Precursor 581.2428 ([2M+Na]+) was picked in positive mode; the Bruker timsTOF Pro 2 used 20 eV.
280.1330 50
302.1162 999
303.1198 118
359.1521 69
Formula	C15H18FNO3
Fragments	302.1162 C15H18FNNaO3+
